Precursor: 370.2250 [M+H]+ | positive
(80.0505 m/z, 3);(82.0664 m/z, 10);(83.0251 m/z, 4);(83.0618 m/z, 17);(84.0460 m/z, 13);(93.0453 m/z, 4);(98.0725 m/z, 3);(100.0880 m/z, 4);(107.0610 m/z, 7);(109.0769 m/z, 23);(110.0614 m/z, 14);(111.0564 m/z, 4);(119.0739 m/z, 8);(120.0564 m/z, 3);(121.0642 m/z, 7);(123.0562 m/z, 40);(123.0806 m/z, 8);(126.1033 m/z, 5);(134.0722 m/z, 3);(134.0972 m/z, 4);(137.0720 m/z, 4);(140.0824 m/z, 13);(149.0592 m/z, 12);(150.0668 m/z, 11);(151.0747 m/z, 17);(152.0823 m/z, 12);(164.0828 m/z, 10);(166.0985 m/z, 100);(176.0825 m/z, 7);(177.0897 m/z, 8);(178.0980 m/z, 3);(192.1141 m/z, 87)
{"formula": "C20H27N5O2", "precursor_ion": "C20H28N5O2+", "fragments": "192.1141 C10H14N3O+; 166.0985 C8H12N3O+; 140.0824 C6H10N3O+; 123.0562 C6H7N2O+; 110.0614 C6H8NO+; 109.0769 C6H9N2+; 84.0460 C4H6NO+; 83.0618 C4H7N2+", "smiles": "CCc1ccccc1NC(=O)CN1CCN(c2nc(C)cc(OC)n2)CC1", "instrument": "Bruker timsTOF Pro 2", "collision_energy": "60 eV", "ccs": "197.4"}
